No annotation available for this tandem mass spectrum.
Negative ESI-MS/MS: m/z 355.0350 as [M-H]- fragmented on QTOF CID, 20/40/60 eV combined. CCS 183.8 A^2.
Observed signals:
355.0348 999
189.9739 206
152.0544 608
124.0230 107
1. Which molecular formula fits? C15H17ClN2O2S2
2. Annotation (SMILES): O=S(=O)(NCCc1nc2c(s1)CCCC2)c1cccc(Cl)c1
